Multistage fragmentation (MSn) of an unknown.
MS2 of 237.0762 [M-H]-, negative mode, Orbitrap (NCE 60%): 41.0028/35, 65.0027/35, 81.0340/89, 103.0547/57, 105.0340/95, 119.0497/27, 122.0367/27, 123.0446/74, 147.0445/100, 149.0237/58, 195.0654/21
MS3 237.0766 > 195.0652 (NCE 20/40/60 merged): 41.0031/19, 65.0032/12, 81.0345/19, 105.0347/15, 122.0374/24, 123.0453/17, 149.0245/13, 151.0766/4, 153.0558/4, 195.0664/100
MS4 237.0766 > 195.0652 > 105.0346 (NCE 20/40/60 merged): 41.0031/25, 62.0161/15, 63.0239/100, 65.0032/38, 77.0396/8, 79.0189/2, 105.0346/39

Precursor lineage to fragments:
C12H13O5- -(C2H2O)-> C10H11O4- -(C3H6O3)-> C7H5O-
Q: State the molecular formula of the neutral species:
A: C12H14O5
Q: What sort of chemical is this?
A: Organic oxygen compounds / Organooxygen compounds
Q: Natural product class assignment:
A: Polyketides / Aromatic polyketides / Aromatic polyketides with side chains
Q: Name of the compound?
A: Curvulin
Q: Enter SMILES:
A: CCOC(=O)Cc1cc(O)cc(O)c1C(C)=O
